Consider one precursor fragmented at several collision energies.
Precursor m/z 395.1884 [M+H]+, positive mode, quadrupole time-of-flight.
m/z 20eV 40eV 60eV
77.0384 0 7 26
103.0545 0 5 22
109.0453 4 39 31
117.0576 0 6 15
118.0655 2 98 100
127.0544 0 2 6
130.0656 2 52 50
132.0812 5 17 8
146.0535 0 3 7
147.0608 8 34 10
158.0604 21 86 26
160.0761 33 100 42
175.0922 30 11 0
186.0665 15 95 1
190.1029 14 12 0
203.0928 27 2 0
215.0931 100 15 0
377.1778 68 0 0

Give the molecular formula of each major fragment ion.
377.1778 C22H22FN4O+; 215.0931 C11H11N4O+; 203.0928 C10H11N4O+; 190.1029 C12H13FN+; 186.0665 C10H8N3O+; 175.0922 C12H12F+; 160.0761 C10H10NO+; 158.0604 C10H8NO+
Which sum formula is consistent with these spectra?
C22H23FN4O2
Tentative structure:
Cc1c(C(=O)N2CCC(O)(Cc3cccc(F)c3)CC2)nnn1-c1ccccc1
Identity:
4-[(3-fluorophenyl)methyl]-1-(5-methyl-1-phenyl-1H-1,2,3-triazole-4-carbonyl)piperidin-4-ol
